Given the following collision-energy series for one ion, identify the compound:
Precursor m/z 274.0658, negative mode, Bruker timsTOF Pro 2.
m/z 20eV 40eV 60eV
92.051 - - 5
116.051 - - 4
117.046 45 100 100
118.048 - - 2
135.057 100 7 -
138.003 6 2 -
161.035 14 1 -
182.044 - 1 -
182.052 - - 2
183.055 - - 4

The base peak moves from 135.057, C7H7N2O-, at the lowest energy to 117.046, C7H5N2-, at the highest.
{"adduct": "[M-H]-", "fragments": "161.035 C8H5N2O2-; 135.057 C7H7N2O-; 117.046 C7H5N2-", "formula": "C13H13N3O2S", "smiles": "Cc1nc(CC(=O)Nc2ccccc2C(N)=O)cs1", "name": "2-[2-(2-methyl-1,3-thiazol-4-yl)acetamido]benzamide"}
